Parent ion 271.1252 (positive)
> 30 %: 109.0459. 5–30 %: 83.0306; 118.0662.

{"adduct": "[M+H]+", "candidate_formulas": "C8H22N4O2S2 (-1.8 ppm), C6H16F2N8S (-2.8 ppm), C16H15FN2O (+4.0 ppm); 22 CHNOPSFCl formulas within 10 ppm", "formula": "C16H15FN2O", "fragments": "109.0459 C7H6F+", "smiles": "NC(=O)C1Cc2ccccc2N1Cc1ccc(F)cc1", "instrument": "Bruker timsTOF Pro 2", "collision_energy": "40 eV", "ccs": "159.2"}
